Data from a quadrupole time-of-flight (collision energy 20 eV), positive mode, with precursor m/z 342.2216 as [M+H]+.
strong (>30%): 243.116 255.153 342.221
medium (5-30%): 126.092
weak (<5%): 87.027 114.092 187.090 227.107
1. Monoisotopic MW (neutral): 341.2137
2. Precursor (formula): C17H32N3O2S+
3. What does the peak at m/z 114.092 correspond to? C6H12NO+
4. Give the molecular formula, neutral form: C17H31N3O2S
5. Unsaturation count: 4
6. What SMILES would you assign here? CN(C(=O)N(CCN1CCOCC1)C1CCSC1)C1CCCC1
